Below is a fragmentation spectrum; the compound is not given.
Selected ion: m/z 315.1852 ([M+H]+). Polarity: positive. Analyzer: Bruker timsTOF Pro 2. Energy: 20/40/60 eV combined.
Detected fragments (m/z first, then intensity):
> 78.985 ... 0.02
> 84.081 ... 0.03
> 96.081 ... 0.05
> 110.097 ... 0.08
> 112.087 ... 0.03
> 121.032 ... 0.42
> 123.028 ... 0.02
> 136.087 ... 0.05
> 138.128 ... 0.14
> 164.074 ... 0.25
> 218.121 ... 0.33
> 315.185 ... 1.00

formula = C14H26N4O2S
smiles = Cc1nc(C)n(CC2CCCN(CCCS(C)(=O)=O)C2)n1
